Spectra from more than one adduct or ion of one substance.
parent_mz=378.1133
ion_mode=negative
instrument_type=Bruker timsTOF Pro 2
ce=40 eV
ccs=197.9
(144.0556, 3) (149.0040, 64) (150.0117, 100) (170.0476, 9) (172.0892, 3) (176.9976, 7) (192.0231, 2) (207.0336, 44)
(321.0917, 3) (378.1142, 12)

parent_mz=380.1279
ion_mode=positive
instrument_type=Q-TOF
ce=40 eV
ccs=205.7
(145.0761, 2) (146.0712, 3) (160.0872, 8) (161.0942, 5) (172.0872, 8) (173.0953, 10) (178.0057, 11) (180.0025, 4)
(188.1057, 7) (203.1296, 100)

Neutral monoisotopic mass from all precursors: 379.1206 from 378.1133 as [M-H]-; 379.1206 from 380.1279 as [M+H]+.
Provide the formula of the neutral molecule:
C20H18ClN5O
Can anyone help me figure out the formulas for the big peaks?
from the [M+H]+ precursor, 203.1296 C11H15N4+; 178.0057 C9H5ClNO+; 172.0872 C10H10N3+; 160.0872 C9H10N3+
Molecular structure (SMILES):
CC(c1ccc(-n2cncn2)cc1)N(C)C(=O)c1cc2cc(Cl)ccc2[nH]1
Compound:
5-chloro-N-methyl-N-{1-[4-(1H-1,2,4-triazol-1-yl)phenyl]ethyl}-1H-indole-2-carboxamide
